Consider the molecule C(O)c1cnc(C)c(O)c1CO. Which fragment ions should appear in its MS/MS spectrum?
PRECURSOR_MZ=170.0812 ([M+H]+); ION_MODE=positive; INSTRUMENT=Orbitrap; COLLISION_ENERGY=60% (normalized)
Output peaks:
30-100%: 134.060 [C8H8NO+],95.049,79.054
5-30%: 124.075 [C7H10NO+],106.065 [C7H8N+],96.080 [C6H10N+],94.065 [C6H8N+],81.057 [C5H7N+],80.049 [C5H6N+],77.038,65.038,53.038
0-5%: 123.067 [C7H9NO+],96.044 [C5H6NO+],67.041,66.046,51.023,42.034
